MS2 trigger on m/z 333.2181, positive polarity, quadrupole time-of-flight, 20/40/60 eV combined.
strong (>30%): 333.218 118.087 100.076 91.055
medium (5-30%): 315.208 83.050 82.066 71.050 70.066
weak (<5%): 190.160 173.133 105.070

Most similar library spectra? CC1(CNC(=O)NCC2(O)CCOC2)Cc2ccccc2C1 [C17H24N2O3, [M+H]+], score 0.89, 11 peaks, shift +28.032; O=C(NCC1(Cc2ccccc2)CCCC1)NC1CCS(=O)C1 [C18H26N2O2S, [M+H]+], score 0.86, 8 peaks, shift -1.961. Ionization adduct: [M+H]+. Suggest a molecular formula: C19H28N2O3. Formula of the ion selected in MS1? C19H29N2O3+. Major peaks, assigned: 118.087 C5H12NO2+, 100.076 C5H10NO+, 91.055 C7H7+. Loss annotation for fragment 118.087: C14H17NO. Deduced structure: O=C(NCC1(O)CCOC1)NCC1(Cc2ccccc2)CCCC1. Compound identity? 1-[(1-benzylcyclopentyl)methyl]-3-[(3-hydroxyoxolan-3-yl)methyl]urea.
